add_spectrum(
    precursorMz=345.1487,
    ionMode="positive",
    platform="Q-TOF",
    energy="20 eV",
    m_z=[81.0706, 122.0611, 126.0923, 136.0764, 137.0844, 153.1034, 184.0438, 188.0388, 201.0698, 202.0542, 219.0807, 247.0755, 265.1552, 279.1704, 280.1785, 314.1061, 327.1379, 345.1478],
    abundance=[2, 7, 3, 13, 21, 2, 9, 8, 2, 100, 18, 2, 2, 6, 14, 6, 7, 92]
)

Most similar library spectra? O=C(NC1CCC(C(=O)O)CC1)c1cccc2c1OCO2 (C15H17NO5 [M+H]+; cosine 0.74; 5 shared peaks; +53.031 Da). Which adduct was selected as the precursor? [M+H]+. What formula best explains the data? C15H24N2O5S. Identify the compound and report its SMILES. CNC(=O)C1CCS(=O)(=O)C12CN(C(=O)C1(O)CC(C)(C)C1)C2.
